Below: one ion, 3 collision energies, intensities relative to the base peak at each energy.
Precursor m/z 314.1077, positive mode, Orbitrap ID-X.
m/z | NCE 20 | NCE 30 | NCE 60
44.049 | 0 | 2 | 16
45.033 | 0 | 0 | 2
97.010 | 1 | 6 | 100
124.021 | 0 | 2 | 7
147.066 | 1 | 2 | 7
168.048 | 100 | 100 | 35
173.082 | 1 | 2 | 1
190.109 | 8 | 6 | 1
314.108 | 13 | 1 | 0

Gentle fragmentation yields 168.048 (C8H10NOS+) as the main ion, while stronger fragmentation makes 97.010 (C5H5S+) the main ion.
Ion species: [M+H]+. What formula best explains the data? C15H15N5OS. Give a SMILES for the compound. O=C(Cc1ccsc1)NCCn1ccc(-c2cnccn2)n1.
